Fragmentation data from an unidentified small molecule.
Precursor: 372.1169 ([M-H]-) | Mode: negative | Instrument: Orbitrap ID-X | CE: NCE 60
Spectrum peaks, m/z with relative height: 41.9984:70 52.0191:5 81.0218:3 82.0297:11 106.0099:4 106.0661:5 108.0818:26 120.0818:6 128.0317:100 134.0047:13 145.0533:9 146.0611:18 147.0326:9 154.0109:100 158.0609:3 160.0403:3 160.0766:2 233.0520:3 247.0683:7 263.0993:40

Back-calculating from [M-H]-, 372.1169 + 1.0073 yields a neutral mass of 373.1242 Da.
52 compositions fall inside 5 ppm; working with C19H17F2N3O3 (+1.0 ppm; RDBE 12).
Reading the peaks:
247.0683 C13H9F2N2O-, loss of C6H7NO2
154.0109 C7H2F2NO-, loss of C12H14N2O2
146.0611 C9H8NO-, loss of C10H8F2N2O2
145.0533 C9H7NO-, loss of C10H9F2N2O2
134.0047 C7HFNO-, loss of C12H15FN2O2
128.0317 C6H4F2N-, loss of C13H12N2O3
108.0818 C7H10N-, loss of C12H6F2N2O3
82.0297 C4H4NO-, loss of C15H12F2N2O2
41.9984 CNO-, loss of C18H16F2N2O2; cyanate
Here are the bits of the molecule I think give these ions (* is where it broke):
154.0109 *C(=O)Nc1ccc(F)c(F)c1
128.0317 *Nc1ccc(F)c(F)c1
108.0818 *c1c(C)c(*)n(C)c1C
82.0297 *C(=O)NCC#C
The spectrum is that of GLP-26, C19H17F2N3O3, SMILES C#CCNC(=O)C(=O)c1c(C)c(C(=O)Nc2ccc(F)c(F)c2)n(C)c1C.
